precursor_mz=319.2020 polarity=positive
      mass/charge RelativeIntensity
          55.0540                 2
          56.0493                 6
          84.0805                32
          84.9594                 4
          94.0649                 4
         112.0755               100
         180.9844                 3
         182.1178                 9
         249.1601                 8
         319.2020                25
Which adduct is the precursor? [M+H]+. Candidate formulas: C18H26N2O3 (+1.2 ppm), C16H28F2N2S (+1.9 ppm), C15H27FN2O4 (-2.4 ppm); 9 CHNOPSFCl formulas within 5 ppm. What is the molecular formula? C18H26N2O3. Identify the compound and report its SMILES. CCCC(=O)N1CCC(C(=O)Nc2ccc(OCC)cc2)CC1. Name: 1-butanoyl-N-(4-ethoxyphenyl)piperidine-4-carboxamide. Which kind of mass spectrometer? Orbitrap ID-X. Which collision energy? merged NCE 20/30/60.
